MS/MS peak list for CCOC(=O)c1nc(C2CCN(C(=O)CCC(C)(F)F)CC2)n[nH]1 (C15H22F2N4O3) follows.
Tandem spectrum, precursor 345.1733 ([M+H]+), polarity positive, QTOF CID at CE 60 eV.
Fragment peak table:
- >30%: 94.0656 [C6H8N+], 111.0921, 123.0921, 179.0936
- 5-30%: 73.0457 [C4H6F+], 80.0504, 82.0661 [C5H8N+], 84.0816 [C5H10N+], 96.0811 [C6H10N+], 106.0653 [C7H8N+], 108.0688, 211.1247
